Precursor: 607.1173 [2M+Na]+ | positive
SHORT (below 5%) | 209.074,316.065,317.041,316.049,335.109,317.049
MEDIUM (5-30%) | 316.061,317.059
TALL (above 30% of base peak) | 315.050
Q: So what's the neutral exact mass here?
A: 292.0630
Q: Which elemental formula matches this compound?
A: C12H12N4O3S
Q: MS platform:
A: Bruker timsTOF Pro 2
Q: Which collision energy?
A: 40 eV
Q: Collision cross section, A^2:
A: 241.9
